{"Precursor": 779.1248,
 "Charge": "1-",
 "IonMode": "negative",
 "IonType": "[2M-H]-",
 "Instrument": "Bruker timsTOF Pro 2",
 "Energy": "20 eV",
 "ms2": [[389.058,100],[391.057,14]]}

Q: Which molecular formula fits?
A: C15H19ClN2O6S
